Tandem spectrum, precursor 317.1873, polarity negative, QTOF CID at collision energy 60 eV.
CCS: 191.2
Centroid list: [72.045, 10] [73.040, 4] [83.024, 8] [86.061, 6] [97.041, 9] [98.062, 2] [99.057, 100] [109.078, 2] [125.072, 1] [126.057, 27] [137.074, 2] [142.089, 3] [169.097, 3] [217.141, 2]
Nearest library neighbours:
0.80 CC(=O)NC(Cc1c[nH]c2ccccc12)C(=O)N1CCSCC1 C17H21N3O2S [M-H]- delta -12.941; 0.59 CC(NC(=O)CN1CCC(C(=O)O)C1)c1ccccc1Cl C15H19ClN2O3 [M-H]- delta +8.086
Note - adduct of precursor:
[M-H]-
Formulas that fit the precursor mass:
C18H26N2O3 (+0.7 ppm), C16H28F2N2S (+1.4 ppm), C18H29ClF2 (+6.3 ppm); 17 CHNOPSFCl formulas within 10 ppm
Neutral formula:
C18H26N2O3
Elemental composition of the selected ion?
C18H25N2O3-
Anyone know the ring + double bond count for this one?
7
Write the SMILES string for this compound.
Cc1ccccc1C1CC(NC(=O)C(CO)NC(=O)C(C)C)C1
